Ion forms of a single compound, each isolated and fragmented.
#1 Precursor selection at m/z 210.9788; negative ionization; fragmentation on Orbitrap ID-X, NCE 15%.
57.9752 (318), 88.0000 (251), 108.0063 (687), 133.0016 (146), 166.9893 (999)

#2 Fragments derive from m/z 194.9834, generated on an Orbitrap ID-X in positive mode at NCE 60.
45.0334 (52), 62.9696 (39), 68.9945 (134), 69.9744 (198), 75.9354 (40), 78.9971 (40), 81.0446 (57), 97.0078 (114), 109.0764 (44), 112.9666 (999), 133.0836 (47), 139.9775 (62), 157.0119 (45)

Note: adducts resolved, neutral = 211.9861 from 210.9788 as [M-H]-; 211.9867 from 194.9834 as [M+H-H2O]+.
Question: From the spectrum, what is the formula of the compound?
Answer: C5H3F3N2O2S
Question: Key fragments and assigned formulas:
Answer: from the [M+H-H2O]+ precursor, 68.9945 CF3+
Question: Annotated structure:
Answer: Nc1nc(C(=O)O)c(C(F)(F)F)s1
